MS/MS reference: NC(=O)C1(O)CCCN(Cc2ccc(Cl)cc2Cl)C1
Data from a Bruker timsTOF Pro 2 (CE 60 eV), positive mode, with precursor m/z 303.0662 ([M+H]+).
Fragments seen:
89.0388|16
98.9999|9
122.9999|35
124.0073|18
132.9611|7
158.9768|100
CCS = 164.7
